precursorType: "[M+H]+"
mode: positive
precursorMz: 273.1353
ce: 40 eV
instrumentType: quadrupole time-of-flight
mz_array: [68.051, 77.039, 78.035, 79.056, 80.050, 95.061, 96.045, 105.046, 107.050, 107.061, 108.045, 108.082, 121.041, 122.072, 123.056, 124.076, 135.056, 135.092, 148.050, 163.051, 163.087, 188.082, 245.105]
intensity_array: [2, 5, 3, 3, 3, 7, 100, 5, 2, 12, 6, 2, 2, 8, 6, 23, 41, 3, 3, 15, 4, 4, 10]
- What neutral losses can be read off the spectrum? C2H4 (ethylene) to 245.105
- Which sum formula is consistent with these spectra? C14H16N4O2
- Structural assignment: O=c1cc(C2CCC2)ncn1Cc1nc(C2CC2)no1
- Name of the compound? 6-cyclobutyl-3-[(3-cyclopropyl-1,2,4-oxadiazol-5-yl)methyl]-3,4-dihydropyrimidin-4-one
